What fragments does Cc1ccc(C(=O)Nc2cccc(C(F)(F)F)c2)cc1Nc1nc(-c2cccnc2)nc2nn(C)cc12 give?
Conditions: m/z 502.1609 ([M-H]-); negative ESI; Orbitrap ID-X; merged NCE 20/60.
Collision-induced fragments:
mz             rel. int. [%]  assignment
502.159        100            C26H19F3N7O-
160.038        12
211.098        12
225.089        11             C11H9N6-
196.075        8
131.061        6              C8H7N2-
186.017        5              C8H3F3NO-
